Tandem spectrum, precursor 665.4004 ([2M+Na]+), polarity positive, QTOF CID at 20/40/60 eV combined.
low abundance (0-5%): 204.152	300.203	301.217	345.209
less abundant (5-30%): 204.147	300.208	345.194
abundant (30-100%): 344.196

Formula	C17H27N3O3
Fragments	204.147 C10H19N3Na+
Smiles	CC(C)Cn1ncc(NC(=O)C2(C(=O)O)CCCC2)c1C(C)C
Name	1-{[1-(2-methylpropyl)-5-(propan-2-yl)-1H-pyrazol-4-yl]carbamoyl}cyclopentane-1-carboxylic acid
